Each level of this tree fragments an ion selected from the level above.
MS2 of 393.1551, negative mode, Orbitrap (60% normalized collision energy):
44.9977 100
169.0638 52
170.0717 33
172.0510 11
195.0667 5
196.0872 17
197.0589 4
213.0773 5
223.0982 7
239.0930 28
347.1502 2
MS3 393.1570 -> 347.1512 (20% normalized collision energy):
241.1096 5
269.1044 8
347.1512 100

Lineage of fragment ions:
C21H21N4O4- -(CH2O2)-> C20H19N4O2-
1. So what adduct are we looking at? [M+HCOO]-
2. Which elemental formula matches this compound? C20H20N4O2
3. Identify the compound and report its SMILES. CC(NC(=O)c1ccc(Nc2ncccn2)cc1)C(O)c1ccccc1
